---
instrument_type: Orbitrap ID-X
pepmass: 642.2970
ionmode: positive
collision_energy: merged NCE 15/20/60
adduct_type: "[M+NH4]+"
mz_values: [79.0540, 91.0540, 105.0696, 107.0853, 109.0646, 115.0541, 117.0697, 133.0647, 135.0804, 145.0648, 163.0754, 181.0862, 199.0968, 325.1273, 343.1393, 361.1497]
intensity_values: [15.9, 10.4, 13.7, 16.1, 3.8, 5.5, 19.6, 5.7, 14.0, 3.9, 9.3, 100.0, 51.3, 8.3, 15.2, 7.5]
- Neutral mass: 624.2629
- Determine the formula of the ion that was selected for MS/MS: C27H48NO16+
- For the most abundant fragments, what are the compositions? 199.0968 C10H15O4+; 181.0862 C10H13O3+; 117.0697 C9H9+; 107.0853 C8H11+; 79.0540 C6H7+
- What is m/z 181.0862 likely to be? C10H13O3+
- Going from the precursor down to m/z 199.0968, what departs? C17H33NO12
- Give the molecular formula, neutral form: C27H44O16
- Sum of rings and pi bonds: 6
- Name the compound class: Lipids and lipid-like molecules > Prenol lipids > Terpene glycosides
- Natural-product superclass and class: Terpenoids; Monoterpenoids
- Which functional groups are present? ester; alcohol; glycoside
- Write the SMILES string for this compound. CC(C)CC(=O)OC1OC=C(COC2OC(COC3OC(CO)C(O)C(O)C3O)C(O)C(O)C2O)C2CC(O)C(CO)C12
- State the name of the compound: Kanokoside D
